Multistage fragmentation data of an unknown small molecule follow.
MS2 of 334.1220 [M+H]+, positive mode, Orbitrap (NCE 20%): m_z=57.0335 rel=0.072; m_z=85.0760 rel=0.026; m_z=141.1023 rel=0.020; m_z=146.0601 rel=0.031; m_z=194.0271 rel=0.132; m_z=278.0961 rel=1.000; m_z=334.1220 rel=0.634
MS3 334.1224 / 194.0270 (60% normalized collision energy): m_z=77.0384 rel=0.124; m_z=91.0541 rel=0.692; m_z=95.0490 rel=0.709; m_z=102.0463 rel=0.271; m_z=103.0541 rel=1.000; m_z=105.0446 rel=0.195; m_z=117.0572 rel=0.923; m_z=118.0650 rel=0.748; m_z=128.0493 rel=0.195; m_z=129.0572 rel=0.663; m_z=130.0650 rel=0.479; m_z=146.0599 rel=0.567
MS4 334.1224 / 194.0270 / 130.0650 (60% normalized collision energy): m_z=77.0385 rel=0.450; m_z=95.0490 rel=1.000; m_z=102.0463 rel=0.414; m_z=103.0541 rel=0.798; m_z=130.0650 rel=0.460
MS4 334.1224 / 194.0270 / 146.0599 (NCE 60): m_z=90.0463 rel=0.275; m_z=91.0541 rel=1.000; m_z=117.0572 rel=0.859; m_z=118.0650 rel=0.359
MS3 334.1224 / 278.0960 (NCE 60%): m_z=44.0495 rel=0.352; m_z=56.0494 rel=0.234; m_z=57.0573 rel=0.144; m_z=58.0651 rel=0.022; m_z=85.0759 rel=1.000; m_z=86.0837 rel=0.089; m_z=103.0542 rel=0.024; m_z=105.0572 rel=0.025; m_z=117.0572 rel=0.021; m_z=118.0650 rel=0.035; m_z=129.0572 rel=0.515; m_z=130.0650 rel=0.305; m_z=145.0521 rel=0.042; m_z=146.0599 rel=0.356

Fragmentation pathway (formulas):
C16H20N3O3S+, minus C7H12N2O gives C9H8NO2S+, minus O2S gives C9H8N+
C16H20N3O3S+, minus C7H12N2O gives C9H8NO2S+, minus OS gives C9H8NO+
C16H20N3O3S+, minus C3H4O gives C13H16N3O2S+
What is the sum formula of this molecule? C16H19N3O3S
SMILES: c1ccc(S(=O)(=O)N2CCN(C(=O)CC)CC2)c2ccncc12
